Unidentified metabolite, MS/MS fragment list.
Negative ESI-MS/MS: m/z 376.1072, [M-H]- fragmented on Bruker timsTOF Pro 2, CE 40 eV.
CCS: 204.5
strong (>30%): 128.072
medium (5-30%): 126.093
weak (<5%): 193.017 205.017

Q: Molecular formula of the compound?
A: C18H20ClN3O4
Q: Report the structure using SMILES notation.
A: O=C(O)C1CCCN(C(=O)CCCc2nc(-c3ccc(Cl)cc3)no2)C1
